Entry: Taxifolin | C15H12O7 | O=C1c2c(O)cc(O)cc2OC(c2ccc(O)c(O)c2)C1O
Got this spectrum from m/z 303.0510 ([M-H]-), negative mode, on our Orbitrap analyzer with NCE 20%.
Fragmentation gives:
m/z 303.0499: 128, 285.0395: 1000, 275.0553: 134, 259.0602: 102, 241.0499: 68, 217.0500: 74, 199.0395: 25, 181.0137: 71, 178.9982: 116, 177.0189: 232, 175.0395: 71, 153.0190: 52, 151.0034: 40, 149.0240: 21, 125.0240: 548
